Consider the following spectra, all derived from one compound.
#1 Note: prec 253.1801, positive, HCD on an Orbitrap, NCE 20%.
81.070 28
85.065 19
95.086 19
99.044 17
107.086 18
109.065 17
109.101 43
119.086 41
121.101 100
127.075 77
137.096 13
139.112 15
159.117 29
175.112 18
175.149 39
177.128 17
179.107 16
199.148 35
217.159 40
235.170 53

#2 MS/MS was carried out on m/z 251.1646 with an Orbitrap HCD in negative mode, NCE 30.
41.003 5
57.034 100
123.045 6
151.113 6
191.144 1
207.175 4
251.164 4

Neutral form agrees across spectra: 252.1728 from 253.1801 as [M+H]+; 252.1719 from 251.1646 as [M-H]-.
Formula: C15H24O3
Fragments: from the [M+H]+ precursor, 235.170 C15H23O2+, 127.075 C7H11O2+, 121.101 C9H13+, 119.086 C9H11+, 109.101 C8H13+
Smiles: C=C(C=CC(CCC(=O)O)C(C)C)CCC(C)=O
Name: (4S)-7-methylidene-10-oxo-4-(propan-2-yl)undec-5-enoic acid
